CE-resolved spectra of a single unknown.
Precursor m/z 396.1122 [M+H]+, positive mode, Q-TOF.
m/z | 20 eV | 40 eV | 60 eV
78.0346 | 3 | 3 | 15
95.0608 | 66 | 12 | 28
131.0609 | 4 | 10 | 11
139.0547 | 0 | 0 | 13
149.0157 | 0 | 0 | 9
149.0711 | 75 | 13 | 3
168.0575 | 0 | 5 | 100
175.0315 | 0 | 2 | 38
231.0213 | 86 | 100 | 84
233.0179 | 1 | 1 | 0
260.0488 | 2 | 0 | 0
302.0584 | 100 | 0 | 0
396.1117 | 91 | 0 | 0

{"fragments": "302.0584 C16H13ClNO3+; 231.0213 C13H8ClO2+; 175.0315 C11H8Cl+; 149.0711 C8H9N2O+; 139.0547 C11H7+; 131.0609 C8H7N2+; 95.0608 C5H7N2+; 78.0346 C5H4N+", "formula": "C21H18ClN3O3", "smiles": "O=C(CCNC(=O)c1ccc(Oc2cccc(Cl)c2)cc1)Nc1ccccn1"}
